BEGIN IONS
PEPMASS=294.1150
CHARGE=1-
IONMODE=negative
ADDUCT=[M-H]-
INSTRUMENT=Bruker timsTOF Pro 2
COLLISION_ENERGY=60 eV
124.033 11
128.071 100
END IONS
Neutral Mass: 295.1220
Formula: C15H18FNO4
Smiles: C(=O)(Cc1ccc(OC)c(F)c1)N1CCCC(C(=O)O)C1
Name: 1-[2-(3-fluoro-4-methoxyphenyl)acetyl]piperidine-3-carboxylic acid
